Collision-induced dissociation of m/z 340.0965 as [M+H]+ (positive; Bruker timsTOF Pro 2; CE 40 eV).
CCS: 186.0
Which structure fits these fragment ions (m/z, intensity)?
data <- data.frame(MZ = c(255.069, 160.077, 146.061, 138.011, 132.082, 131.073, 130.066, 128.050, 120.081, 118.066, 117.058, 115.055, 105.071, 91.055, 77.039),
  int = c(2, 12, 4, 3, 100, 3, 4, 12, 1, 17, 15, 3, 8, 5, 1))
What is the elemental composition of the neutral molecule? C17H14ClN5O
Top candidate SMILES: O=C(Cn1nnc(-c2cccc(Cl)c2)n1)N1CCc2ccccc21
What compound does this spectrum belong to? 2-[5-(3-chlorophenyl)-2H-1,2,3,4-tetrazol-2-yl]-1-(2,3-dihydro-1H-indol-1-yl)ethan-1-one
